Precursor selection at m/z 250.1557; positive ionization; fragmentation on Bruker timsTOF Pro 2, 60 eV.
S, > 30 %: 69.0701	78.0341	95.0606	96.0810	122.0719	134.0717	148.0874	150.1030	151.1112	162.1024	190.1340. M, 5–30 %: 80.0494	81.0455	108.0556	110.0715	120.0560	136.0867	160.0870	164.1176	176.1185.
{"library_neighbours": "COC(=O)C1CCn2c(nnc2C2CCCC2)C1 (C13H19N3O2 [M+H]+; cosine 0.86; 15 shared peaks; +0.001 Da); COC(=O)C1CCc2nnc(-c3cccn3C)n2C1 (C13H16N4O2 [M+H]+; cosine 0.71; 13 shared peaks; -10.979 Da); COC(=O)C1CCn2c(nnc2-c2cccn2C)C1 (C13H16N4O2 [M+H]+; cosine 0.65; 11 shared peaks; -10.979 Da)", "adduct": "[M+H]+", "formula": "C13H19N3O2", "precursor_ion": "C13H20N3O2+", "fragments": "190.1340 C11H16N3+; 162.1024 C9H12N3+; 160.0870 C9H10N3+; 150.1030 C8H12N3+; 148.0874 C8H10N3+; 134.0717 C7H8N3+; 122.0719 C6H8N3+; 69.0701 C5H9+", "name": "methyl 3-cyclopentyl-5H,6H,7H,8H-[1,2,4]triazolo[4,3-a]pyridine-6-carboxylate", "smiles": "n1nc2n(c1C1CCCC1)CC(C(=O)OC)CC2"}
